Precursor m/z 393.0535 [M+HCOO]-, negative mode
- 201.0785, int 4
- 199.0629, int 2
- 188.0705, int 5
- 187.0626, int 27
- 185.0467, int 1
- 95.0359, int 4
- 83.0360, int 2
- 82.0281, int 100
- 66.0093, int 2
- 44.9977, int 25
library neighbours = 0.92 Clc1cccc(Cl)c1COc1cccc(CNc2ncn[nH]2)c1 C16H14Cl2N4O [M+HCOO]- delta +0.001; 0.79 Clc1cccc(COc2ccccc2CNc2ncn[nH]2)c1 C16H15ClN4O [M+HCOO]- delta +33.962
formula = C16H14Cl2N4O
precursor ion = C17H15Cl2N4O3-
fragments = 201.0785 C10H9N4O-; 187.0626 C9H7N4O-; 95.0359 C3H3N4-; 82.0281 C2H2N4-
smiles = N(Cc1cccc(OCc2ccc(Cl)cc2Cl)c1)c1ncn[nH]1
name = N-{3-[(2,4-dichlorobenzyl)oxy]benzyl}-1H-1,2,4-triazol-3-amine
instrument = Orbitrap ID-X
collision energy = 60% (normalized)
